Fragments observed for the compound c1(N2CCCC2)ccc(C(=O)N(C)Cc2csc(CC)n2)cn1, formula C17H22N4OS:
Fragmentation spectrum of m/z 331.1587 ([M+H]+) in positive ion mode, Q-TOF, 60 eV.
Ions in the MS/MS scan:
175.0870(100%)[C10H11N2O+] 148.0993(13%)[C9H12N2+] 147.0917(14%)[C9H11N2+] 130.0655(10%)[C9H8N+] 120.0811(61%) 119.0608(10%)[C7H7N2+] 78.0342(19%)[C5H4N+] 70.0654(37%)[C4H8N+]
CCS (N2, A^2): 184.6
